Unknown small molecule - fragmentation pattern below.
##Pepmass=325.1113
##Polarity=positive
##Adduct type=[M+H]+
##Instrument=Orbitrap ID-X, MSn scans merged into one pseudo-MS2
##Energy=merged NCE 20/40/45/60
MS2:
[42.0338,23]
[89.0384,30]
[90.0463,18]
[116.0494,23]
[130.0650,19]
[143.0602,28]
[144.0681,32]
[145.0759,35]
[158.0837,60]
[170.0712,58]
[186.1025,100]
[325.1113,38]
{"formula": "C17H16N4OS", "smiles": "C(C(=O)NN=C(C)c1ccc(-n2ccnc2)cc1)c1cccs1"}
